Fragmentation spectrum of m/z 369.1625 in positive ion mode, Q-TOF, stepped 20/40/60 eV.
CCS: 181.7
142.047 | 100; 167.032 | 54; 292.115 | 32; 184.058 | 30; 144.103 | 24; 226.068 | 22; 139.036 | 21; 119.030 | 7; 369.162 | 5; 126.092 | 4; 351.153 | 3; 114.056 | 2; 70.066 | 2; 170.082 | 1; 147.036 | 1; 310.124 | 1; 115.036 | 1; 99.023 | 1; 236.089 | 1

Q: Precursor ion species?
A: [M+H]+
Q: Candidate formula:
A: C18H22F2N2O4
Q: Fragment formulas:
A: 292.115 C16H16F2NO2+; 167.032 C9H5F2O+; 142.047 C7H6F2N+
Q: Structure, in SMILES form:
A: CC(=O)NC(CC(=O)N(CC(C)C(=O)O)C1CC1)c1c(F)cccc1F
